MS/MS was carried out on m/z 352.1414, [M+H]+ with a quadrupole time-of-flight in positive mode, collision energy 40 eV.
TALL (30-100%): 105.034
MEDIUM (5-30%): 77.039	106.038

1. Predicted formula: C18H17N5O3
2. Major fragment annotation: 105.034 C7H5O+; 77.039 C6H5+
3. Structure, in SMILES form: O=C(c1ccccc1)N1CCC(Cn2c(-c3ncccn3)noc2=O)C1
